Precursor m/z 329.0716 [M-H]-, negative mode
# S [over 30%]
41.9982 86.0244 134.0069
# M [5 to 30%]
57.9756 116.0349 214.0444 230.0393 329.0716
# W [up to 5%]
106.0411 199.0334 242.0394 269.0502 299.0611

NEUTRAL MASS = 330.0787
CANDIDATE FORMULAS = C13H8F2N8O (-0.1 ppm), C15H14N4O3S (+0.7 ppm), C13H16FN2O5P (+2.4 ppm), C13H21Cl2FO4 (-3.7 ppm), C8H17ClFN6O3P (+5.0 ppm); 42 CHNOPSFCl formulas within 5 ppm
FORMULA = C15H14N4O3S
FRAGMENTS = 214.0444 C11H8N3S-, 134.0069 C7H4NS-, 116.0349 C4H6NO3-, 86.0244 C3H4NO2-, 41.9982 CNO-
SMILES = c1cnc(C(=O)NC(CO)CO)c(-c2nc3ccccc3s2)n1
INSTRUMENT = Orbitrap ID-X, MSn scans merged into one pseudo-MS2
COLLISION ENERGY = stepped or merged NCE 20/30/40/60
